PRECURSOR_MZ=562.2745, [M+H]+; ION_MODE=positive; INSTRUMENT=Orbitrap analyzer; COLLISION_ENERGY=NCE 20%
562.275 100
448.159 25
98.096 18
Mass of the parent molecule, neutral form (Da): 561.2675. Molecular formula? C27H34F3N7O3. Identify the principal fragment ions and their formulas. 448.159 C21H21F3N5O3+; 98.096 C6H12N+. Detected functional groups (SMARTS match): amide; lactam; methoxy; tertiary amine; aniline nitrogen; benzene ring; piperidine. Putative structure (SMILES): n1c(Nc2cc(F)c(C(=O)NC3CCN(C)CC3)cc2OC)ncc2c1N(C1CCCC1)CC(F)(F)C(=O)N2C.
